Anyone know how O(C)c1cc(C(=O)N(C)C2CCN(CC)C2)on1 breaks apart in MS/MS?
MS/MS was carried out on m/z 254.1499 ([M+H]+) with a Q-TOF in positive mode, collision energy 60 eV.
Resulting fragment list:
major: 70.0651 68.0496 98.0970
moderate: 82.0654 96.0805 126.0198 70.0287 85.0764 69.0570 112.0393
minor: 71.0602 82.9999 98.0243 126.0120 68.9962 68.0124 86.0618 83.0586 125.0840
